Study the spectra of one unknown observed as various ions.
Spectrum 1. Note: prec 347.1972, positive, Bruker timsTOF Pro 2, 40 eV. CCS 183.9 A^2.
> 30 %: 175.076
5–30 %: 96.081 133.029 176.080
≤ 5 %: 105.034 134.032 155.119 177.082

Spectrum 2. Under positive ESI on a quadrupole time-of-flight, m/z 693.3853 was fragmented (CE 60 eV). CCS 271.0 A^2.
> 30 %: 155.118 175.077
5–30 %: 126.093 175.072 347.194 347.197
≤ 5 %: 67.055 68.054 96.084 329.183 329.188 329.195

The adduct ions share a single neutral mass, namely 346.1899 from 347.1972 as [M+H]+; 346.1890 from 693.3853 as [2M+H]+.
FORMULA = C19H26N2O4
FRAGMENTS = from the [M+H]+ precursor, 175.076 C11H11O2+; 133.029 C8H5O2+; 96.081 C6H10N+
SMILES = CNC(=O)CC1(O)CCCN(C(=O)c2cccc3c2OCC3(C)C)C1
